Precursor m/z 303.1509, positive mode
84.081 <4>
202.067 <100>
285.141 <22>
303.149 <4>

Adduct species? [M+H]+. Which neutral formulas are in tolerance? C9H21ClF2N6O (+0.9 ppm), C17H19FN2O2 (+1.9 ppm), C14H23ClF4 (+3.9 ppm), C14H23FN2O2S (-9.3 ppm); 31 CHNOPSFCl formulas within 10 ppm. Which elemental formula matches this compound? C17H19FN2O2. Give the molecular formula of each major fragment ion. 285.141 C17H18FN2O+; 202.067 C12H9FNO+; 84.081 C5H10N+. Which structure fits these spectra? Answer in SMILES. Cn1c(C(=O)NCC2(CO)CC2)ccc1-c1ccc(F)cc1. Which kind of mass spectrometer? Bruker timsTOF Pro 2. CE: 20 eV. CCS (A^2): 175.1.
